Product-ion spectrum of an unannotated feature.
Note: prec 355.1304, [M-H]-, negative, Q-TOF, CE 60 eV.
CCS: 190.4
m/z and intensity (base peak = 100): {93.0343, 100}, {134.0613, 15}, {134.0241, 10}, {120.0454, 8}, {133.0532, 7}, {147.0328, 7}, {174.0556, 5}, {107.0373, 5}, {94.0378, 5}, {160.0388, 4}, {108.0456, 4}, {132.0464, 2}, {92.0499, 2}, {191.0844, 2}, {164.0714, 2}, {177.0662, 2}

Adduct [M-H]- -> M = 355.1304 + 1.0073 = 356.1377 Da
Of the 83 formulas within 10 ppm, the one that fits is C19H20N2O5 (+1.3 ppm, RDBE 11).
Peak-by-peak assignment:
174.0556 C10H8NO2-, loss of C9H11NO3
147.0328 C8H5NO2-, loss of C11H14NO3
134.0613 C8H8NO-, loss of C11H11NO4
134.0241 C7H4NO2-, loss of C12H15NO3
133.0532 C8H7NO-, loss of C11H12NO4
120.0454 C7H6NO-, loss of C12H13NO4
93.0343 C6H5O-, loss of C13H14N2O4
The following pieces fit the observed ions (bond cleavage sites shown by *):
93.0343 *Oc1ccccc1
Our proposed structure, O=C(COc1ccccc1)NCC(=O)Nc1ccc2c(c1)OCCCO2, matches the formula C19H20N2O5.
